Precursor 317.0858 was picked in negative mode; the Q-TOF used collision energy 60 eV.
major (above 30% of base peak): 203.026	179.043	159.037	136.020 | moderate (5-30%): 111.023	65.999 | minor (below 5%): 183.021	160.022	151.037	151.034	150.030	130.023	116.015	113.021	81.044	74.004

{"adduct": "[M-H]-", "formula": "C15H12F2N4O2", "groups": "ester, benzene ring, pyrazole, aryl fluoride", "smiles": "O=C(OCCc1cn[nH]c1)c1c[nH]nc1-c1c(F)cccc1F"}
